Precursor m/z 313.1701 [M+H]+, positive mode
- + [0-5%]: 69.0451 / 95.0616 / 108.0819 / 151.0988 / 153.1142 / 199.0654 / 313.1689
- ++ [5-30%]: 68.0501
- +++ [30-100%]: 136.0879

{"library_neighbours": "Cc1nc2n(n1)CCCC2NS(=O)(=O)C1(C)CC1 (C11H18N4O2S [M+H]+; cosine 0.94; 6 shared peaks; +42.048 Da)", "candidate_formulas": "C14H24N4O2S (+2.6 ppm), C12H26FN2O4P (+4.5 ppm), C11H20N8O3 (-9.7 ppm); 28 CHNOPSFCl formulas within 10 ppm", "formula": "C14H24N4O2S", "fragments": "136.0879 C7H10N3+, 68.0501 C4H6N+", "groups": "sulfonamide", "smiles": "Cc1nc2n(n1)CCCC2NS(=O)(=O)CC1CCCCC1", "name": "1-cyclohexyl-N-{2-methyl-5H,6H,7H,8H-[1,2,4]triazolo[1,5-a]pyridin-8-yl}methanesulfonamide", "instrument": "Bruker timsTOF Pro 2", "collision_energy": "40 eV", "ccs": "176.3"}
